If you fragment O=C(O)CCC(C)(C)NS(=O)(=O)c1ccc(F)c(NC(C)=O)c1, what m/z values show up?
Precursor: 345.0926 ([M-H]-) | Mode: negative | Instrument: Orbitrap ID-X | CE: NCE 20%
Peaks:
pico 211.0178 intens. 22 "C8H7N2O3S-", pico 231.0240 intens. 23 "C8H8FN2O3S-", pico 280.9823 intens. 3, pico 307.0761 intens. 3 "C14H15N2O4S-", pico 325.0861 intens. 13 "C14H17N2O5S-", pico 345.0924 intens. 100 "C14H18FN2O5S-"
